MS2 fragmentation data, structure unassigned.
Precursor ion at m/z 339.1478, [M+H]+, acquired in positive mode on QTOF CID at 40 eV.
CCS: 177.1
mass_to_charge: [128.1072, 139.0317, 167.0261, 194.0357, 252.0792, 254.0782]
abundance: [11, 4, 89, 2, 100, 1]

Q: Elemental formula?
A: C17H23ClN2O3
Q: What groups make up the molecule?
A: amide, tertiary amine, benzene ring, morpholine, aryl chloride
Q: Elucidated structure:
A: C1CN(CC(C)NC(=O)Cc2cc(Cl)cc3c2OCC3)CCO1
Q: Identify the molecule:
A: 2-(5-chloro-2,3-dihydro-1-benzofuran-7-yl)-N-[1-(morpholin-4-yl)propan-2-yl]acetamide
